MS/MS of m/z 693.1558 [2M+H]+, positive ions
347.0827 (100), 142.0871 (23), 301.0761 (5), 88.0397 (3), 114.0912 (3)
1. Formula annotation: C14H19ClN2O4S
2. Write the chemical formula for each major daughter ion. 347.0827 C14H20ClN2O4S+; 142.0871 C7H12NO2+; 88.0397 C3H6NO2+
3. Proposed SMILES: Cc1cccc(Cl)c1S(=O)(=O)NC1CCN(CC(=O)O)CC1
4. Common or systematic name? 2-[4-(2-chloro-6-methylbenzenesulfonamido)piperidin-1-yl]acetic acid
5. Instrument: Bruker timsTOF Pro 2
6. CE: 20/40/60 eV combined
7. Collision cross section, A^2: 249.4
